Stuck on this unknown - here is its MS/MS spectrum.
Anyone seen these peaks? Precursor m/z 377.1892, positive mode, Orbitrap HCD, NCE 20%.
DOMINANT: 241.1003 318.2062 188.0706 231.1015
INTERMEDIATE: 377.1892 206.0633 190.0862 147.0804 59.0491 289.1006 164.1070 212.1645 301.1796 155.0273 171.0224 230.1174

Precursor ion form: [M+H]+
Determine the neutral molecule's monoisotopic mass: 376.1821
Identify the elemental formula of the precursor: C20H29N2O3S+
Major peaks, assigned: 318.2062 C19H28NO3+; 289.1006 C15H17N2O2S+; 241.1003 C11H17N2O2S+; 231.1015 C14H15O3+; 206.0633 C11H12NOS+; 164.1070 C10H14NO+; 147.0804 C10H11O+; 59.0491 C3H7O+
Which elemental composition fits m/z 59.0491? C3H7O+
Which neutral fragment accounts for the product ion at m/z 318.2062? CHNS
Neutral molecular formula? C20H28N2O3S
Rings/DBs: 8
Functional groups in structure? ester, benzene ring
Enter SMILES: CCCOc1ccccc1C1NC(=S)NC(C)=C1C(=O)OCCCCC
